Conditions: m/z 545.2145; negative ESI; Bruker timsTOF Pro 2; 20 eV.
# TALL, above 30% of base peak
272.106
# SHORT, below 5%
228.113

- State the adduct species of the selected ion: [2M-H]-
- Mass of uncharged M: 273.1113
- Write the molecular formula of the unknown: C14H15N3O3
- Functional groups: carboxylic acid, amide, benzene ring, pyrazole
- Elucidated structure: Cc1cc(C(=O)NCc2cccc(C(=O)O)c2)n(C)n1
